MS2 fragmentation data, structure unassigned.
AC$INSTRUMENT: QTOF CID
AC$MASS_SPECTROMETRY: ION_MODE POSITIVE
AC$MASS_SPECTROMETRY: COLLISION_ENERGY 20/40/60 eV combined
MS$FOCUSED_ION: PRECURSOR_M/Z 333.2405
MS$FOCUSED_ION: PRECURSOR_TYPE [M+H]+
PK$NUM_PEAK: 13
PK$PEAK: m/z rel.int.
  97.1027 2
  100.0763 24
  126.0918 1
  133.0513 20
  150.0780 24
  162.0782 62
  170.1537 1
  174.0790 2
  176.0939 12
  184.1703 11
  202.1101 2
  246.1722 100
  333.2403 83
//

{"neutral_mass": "332.2325", "precursor_ion": "C17H29N6O+", "fragments": "246.1722 C13H20N5+, 184.1703 C11H22NO+, 176.0939 C8H10N5+, 162.0782 C7H8N5+, 150.0780 C6H8N5+, 133.0513 C6H5N4+, 100.0763 C5H10NO+", "neutral_losses": "C4H9NO (morpholine) to 246.1722", "formula": "C17H28N6O", "groups": "tertiary amine, aniline nitrogen, morpholine, pyrazole, pyrimidine", "smiles": "CCC(CC)C(CNc1ncnc2c1cnn2C)N1CCOCC1", "name": "N-[3-ethyl-2-(morpholin-4-yl)pentyl]-1-methyl-1H-pyrazolo[3,4-d]pyrimidin-4-amine"}
